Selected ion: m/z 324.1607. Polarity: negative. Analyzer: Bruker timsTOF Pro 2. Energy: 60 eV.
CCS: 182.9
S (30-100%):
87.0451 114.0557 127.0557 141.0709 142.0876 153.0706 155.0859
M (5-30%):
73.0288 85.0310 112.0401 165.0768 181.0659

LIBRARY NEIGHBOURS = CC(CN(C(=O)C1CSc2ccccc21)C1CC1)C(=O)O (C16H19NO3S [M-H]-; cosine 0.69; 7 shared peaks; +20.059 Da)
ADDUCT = [M-H]-
NEUTRAL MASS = 325.1678
FORMULA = C20H23NO3
GROUPS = carboxylic acid, amide, benzene ring
SMILES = CC(CN(C(=O)CCc1ccc2ccccc2c1)C1CC1)C(=O)O
NAME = 3-[N-cyclopropyl-3-(naphthalen-2-yl)propanamido]-2-methylpropanoic acid
